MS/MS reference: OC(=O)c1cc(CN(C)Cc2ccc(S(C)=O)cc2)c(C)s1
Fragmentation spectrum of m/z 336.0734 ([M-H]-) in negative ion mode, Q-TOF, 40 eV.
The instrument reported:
# 5-30%
60.9753; 77.0401; 110.0199; 111.0283; 118.0653; 134.0187; 150.0004; 165.0246; 230.0991
# >30%
97.0117; 109.0112; 134.0604; 135.0261; 140.9835; 163.0429; 166.0337
Ion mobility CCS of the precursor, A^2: 174.0
